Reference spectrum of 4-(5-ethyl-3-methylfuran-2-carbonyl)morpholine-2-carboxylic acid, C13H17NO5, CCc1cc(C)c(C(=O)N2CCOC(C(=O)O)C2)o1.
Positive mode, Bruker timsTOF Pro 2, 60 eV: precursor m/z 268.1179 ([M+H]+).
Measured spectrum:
MZ 137.0601 INT 100 | MZ 122.0367 INT 24 | MZ 94.0415 INT 33 | MZ 91.0547 INT 4 | MZ 81.0696 INT 23 | MZ 79.0541 INT 46 | MZ 77.0386 INT 26 | MZ 66.0464 INT 23 | MZ 65.0389 INT 9
CCS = 157.7
